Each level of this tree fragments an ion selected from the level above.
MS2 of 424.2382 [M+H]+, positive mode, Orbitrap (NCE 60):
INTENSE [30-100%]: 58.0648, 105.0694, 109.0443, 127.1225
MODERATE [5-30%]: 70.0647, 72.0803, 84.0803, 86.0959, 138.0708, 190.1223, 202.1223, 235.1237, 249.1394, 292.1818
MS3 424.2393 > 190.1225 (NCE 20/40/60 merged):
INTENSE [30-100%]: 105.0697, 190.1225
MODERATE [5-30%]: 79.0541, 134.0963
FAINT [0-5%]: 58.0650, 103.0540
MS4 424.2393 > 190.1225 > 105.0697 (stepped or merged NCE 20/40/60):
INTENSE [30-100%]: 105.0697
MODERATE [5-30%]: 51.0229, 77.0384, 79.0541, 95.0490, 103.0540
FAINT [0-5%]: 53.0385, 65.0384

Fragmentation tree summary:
C25H31FN3O2+ -(C13H15FN2O)-> C12H16NO+ -(C4H7NO)-> C8H9+
FORMULA: C25H30FN3O2
SMILES: Cc1cccc(CC(=O)N2CCCN(C3CCN(Cc4ccc(F)cc4)C3=O)CC2)c1
NAME: 1-[(4-FLUOROPHENYL)METHYL]-3-{4-[2-(3-METHYLPHENYL)ACETYL]-1,4-DIAZEPAN-1-YL}PYRROLIDIN-2-ONE
